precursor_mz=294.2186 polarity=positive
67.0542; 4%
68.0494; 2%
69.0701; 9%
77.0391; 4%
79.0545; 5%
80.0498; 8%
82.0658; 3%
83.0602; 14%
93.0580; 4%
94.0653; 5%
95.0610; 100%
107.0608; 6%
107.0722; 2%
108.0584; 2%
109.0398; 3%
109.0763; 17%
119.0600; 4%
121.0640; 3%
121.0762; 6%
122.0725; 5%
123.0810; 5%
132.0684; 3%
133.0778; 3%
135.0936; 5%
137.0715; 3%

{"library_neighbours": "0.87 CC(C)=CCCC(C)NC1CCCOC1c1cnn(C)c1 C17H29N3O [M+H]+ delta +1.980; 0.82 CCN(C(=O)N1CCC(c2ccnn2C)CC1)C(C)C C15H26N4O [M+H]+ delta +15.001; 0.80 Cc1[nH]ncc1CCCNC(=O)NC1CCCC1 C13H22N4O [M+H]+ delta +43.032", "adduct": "[M+H]+", "formula": "C16H27N3O2", "smiles": "CC1CC(NC2CCCOC2c2cnn(C)c2)CC(C)O1", "instrument": "Bruker timsTOF Pro 2", "collision_energy": "60 eV", "ccs": "173.7"}
